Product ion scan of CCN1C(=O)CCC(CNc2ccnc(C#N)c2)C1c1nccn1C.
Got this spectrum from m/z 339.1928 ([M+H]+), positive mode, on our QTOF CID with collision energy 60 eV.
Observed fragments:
132.0569 999 C7H6N3+
121.0771 591 C7H9N2+
135.0928 477 C8H11N2+
126.0921 281 C7H12NO+
133.0770 279 C8H9N2+
105.0454 258 C6H5N2+
95.0610 189 C5H7N2+
83.0613 168 C4H7N2+
120.0690 130 C7H8N2+
163.0874 108 C9H11N2O+
119.0609 90 C7H7N2+
147.0928 67 C9H11N2+
